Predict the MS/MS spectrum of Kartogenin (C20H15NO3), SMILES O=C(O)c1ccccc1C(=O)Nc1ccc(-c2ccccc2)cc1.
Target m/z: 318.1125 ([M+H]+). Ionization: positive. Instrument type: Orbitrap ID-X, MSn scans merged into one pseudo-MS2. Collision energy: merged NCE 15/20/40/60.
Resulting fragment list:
{Mz 65.039 Int 15, Mz 93.057 Int 8 = C6H7N+, Mz 149.023 Int 30 = C8H5O3+, Mz 150.046 Int 6 = C12H6+, Mz 152.062 Int 43 = C12H8+, Mz 153.070 Int 24 = C12H9+, Mz 169.089 Int 5 = C12H11N+, Mz 170.096 Int 100 = C12H12N+}
